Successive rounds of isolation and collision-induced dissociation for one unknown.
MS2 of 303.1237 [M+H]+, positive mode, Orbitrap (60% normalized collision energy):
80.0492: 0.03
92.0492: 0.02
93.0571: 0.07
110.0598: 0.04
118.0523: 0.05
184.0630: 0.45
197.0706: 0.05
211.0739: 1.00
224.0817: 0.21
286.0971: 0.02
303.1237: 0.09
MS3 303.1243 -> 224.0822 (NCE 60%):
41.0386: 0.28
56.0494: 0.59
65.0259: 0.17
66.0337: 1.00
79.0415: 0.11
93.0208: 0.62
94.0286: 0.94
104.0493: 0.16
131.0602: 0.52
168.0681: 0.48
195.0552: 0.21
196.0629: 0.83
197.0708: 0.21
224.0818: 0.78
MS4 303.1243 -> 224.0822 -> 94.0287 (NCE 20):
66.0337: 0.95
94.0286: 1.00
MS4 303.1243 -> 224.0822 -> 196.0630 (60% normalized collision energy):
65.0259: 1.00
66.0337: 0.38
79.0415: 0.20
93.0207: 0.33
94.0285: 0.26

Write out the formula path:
C18H15N4O+ -(C5H5N)-> C13H10N3O+ -(CH2N)-> C12H8N2O+
Neutral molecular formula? C18H14N4O. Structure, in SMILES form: c1ccc(CNc2ccc(-c3nc4ncccc4o3)cc2)nc1.
